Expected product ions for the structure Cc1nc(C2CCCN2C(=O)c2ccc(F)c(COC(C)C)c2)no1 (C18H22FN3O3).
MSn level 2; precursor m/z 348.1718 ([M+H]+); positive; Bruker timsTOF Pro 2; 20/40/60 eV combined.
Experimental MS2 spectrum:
137.041 999
195.082 775
109.046 597
219.057 493
107.030 197
177.047 164
348.172 115
246.104 113
83.030 99
288.115 52
136.033 49
153.035 46
